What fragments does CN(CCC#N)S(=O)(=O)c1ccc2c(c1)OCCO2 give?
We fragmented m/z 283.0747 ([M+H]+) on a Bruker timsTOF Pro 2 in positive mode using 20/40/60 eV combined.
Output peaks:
5–30 %	77.0393 [C6H5+] 79.0183 [C5H3O+] 151.0395 163.0504
> 30 %	107.0132 [C6H3O2+] 135.0443 [C8H7O2+] 199.0071 [C8H7O4S+]
CCS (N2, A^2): 168.3
